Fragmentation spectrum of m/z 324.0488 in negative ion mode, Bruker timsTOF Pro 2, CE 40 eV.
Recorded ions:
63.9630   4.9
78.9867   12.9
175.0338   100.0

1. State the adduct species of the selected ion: [M-H]-
2. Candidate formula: C13H15N3O3S2
3. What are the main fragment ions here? 175.0338 C9H7N2S-, 78.9867 CH3O2S-, 63.9630 O2S-
4. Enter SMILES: CS(=O)(=O)CCNC(=O)Nc1cc(-c2ccccc2)ns1
